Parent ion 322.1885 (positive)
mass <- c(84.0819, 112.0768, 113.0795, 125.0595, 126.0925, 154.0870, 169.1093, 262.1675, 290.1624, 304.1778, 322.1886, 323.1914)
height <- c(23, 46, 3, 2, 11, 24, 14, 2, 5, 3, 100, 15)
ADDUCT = [M+H]+
CANDIDATE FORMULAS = C15H23N5O3 (+3.5 ppm), C15H23F4N3 (-4.9 ppm), C10H21F2N9O (-7.8 ppm), C12H24F5N3O (-8.5 ppm); 18 CHNOPSFCl formulas within 10 ppm
FORMULA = C15H23N5O3
FRAGMENTS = 304.1778 C15H22N5O2+, 290.1624 C14H20N5O2+, 169.1093 C7H13N4O+, 154.0870 C8H12NO2+, 126.0925 C7H12NO+, 112.0768 C6H10NO+, 84.0819 C5H10N+
NAME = 1-acetyl-N-[4-(dimethylamino)-6-methoxypyrimidin-5-yl]piperidine-3-carboxamide
SMILES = COc1ncnc(N(C)C)c1NC(=O)C1CCCN(C(C)=O)C1
INSTRUMENT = Bruker timsTOF Pro 2
COLLISION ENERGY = 20/40/60 eV combined
CCS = 169.2
